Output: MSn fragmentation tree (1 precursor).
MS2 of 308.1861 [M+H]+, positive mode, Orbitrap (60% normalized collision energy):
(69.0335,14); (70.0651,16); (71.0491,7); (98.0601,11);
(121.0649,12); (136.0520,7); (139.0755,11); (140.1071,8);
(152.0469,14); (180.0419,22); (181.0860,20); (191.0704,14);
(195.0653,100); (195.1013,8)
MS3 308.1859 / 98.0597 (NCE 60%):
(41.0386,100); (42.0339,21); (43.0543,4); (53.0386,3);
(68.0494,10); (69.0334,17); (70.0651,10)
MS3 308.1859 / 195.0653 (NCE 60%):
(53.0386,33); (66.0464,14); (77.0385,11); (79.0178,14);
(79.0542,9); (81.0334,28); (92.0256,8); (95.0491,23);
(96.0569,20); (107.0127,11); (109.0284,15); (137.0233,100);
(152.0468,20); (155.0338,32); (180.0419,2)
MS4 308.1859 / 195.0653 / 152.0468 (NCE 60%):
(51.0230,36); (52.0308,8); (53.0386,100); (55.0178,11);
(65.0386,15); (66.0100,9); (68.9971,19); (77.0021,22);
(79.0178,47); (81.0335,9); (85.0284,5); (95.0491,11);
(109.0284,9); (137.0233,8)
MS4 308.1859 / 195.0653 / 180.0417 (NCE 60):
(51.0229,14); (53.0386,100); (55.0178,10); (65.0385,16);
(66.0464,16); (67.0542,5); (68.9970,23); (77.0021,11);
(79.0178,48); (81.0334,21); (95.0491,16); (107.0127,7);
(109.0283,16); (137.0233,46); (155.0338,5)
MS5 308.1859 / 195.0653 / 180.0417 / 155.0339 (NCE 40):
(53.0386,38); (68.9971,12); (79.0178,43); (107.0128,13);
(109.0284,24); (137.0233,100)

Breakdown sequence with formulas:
C17H26NO4+, minus C12H18O3 gives C5H8NO+
C17H26NO4+, minus C7H15N gives C10H11O4+, minus C2H3O gives C8H8O3+
C17H26NO4+, minus C7H15N gives C10H11O4+, minus CH3 gives C9H8O4+, minus C2H gives C7H7O4+
formula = C17H25NO4
class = Carbonyl compounds
smiles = COc1cc(OC)c(C(=O)CCCN2CCCC2)c(OC)c1
name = Buflomedil
